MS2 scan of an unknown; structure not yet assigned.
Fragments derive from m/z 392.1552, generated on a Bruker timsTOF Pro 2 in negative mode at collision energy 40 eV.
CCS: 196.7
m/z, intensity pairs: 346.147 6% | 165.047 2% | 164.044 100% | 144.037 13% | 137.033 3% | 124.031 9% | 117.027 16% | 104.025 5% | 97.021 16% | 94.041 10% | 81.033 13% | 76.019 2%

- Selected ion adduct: [M+HCOO]-
- What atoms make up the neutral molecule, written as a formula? C14H20F3N5O2
- How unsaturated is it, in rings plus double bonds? 6
- Contained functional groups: amide; urea; piperidine; pyrazole; trifluoromethyl
- Proposed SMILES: CC(=O)N1CCC(CNC(=O)Nc2cnn(CC(F)(F)F)c2)CC1
